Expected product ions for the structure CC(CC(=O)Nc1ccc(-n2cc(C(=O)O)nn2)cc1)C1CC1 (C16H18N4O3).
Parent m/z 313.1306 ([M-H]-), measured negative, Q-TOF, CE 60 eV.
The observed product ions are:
ABUNDANT (over 30%) at m/z 118.030 [C7H4NO-] 91.044 [C6H5N-] 201.116 [C11H13N4-] 131.049.
LESS ABUNDANT (5 to 30%) at m/z 131.062 171.058 157.043 [C9H5N2O-] 145.041 130.056 90.034 [C6H4N-] 117.046.
LOW ABUNDANCE (up to 5%) at m/z 130.053 146.050 141.048 114.034 157.077 158.061 [C10H8NO-] 158.035 110.073 105.044.
Ion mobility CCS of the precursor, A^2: 181.8
